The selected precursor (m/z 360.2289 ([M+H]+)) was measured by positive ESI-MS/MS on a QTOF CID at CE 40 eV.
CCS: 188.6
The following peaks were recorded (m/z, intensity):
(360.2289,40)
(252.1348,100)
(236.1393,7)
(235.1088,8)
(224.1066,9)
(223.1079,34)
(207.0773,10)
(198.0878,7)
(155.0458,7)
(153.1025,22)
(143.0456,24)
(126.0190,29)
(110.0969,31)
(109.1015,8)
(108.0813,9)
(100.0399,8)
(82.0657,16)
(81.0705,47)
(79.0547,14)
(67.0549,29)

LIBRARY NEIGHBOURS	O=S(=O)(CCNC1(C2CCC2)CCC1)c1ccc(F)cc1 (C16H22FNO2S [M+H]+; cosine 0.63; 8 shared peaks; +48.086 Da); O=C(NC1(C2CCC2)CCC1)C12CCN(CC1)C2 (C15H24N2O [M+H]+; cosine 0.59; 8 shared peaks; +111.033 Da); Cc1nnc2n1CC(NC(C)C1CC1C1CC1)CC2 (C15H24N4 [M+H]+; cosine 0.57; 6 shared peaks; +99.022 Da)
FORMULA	C20H29N3O3
FRAGMENTS	252.1348 C12H18N3O3+, 223.1079 C11H15N2O3+, 110.0969 C7H12N+, 81.0705 C6H9+, 67.0549 C5H7+
SMILES	COc1cc(C(=O)N2C3CCC2CN(CC2CC4(CCC4)C2)CC3)on1
